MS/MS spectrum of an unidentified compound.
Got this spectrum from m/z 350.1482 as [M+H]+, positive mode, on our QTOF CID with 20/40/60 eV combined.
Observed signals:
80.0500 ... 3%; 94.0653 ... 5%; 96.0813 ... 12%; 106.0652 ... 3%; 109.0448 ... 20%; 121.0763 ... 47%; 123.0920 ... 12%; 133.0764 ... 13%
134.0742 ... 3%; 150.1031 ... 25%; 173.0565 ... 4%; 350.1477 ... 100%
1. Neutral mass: 349.1402
2. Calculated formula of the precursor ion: C18H19F3N3O+
3. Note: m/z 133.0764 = C8H9N2+
4. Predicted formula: C18H18F3N3O
5. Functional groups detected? amide, benzene ring, pyrimidine, trifluoromethyl
6. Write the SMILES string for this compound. CC1CN(C(=O)CC(c2ccccc2)C(F)(F)F)Cc2cncnc21
